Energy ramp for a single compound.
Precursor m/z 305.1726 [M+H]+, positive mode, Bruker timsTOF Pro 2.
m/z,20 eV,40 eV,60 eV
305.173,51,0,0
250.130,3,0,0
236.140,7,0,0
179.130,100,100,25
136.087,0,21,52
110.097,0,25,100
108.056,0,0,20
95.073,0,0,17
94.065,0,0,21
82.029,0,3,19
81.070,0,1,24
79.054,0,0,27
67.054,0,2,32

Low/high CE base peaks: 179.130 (C9H15N4+) / 110.097 (C7H12N+).
1. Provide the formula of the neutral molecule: C14H20N6O2
2. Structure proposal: C1(Cn2cncn2)CCCN(CC(=O)Nc2cc(C)no2)C1
